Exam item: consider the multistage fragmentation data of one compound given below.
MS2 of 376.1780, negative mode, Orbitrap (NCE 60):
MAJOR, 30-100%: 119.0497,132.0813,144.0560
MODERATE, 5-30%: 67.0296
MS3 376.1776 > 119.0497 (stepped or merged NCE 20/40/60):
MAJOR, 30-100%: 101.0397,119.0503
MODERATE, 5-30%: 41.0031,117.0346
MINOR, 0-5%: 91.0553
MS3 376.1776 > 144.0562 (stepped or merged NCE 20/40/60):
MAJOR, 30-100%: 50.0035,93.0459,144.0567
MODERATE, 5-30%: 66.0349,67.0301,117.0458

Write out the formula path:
C21H22N5O2- -(C13H15N5O)-> C8H7O-
C21H22N5O2- -(C13H16N2O2)-> C8H6N3-
Ion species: [M-H]-. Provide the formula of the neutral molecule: C21H23N5O2. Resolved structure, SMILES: CC1CN(C(=O)NCc2ccc(-n3ccnc3)nc2)CC(c2ccccc2)O1.
